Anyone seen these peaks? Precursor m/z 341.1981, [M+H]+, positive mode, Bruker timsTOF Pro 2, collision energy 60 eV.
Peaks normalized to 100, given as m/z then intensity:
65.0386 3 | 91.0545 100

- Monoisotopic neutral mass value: 340.1899
- Which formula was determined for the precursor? C19H25N4O2+
- Which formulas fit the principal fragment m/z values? 91.0545 C7H7+
- Fragment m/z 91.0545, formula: C7H7+
- Anyone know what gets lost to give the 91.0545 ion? C12H18N4O2
- Class-specific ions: 91.0545 = benzyl/tropylium
- What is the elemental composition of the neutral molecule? C19H24N4O2
- IHD? 10
- Predicted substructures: amide, lactam, benzene ring, pyrazole
- Resolved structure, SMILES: Cc1c(C(=O)NC2CCC(=O)NC2(C)C)cnn1Cc1ccccc1
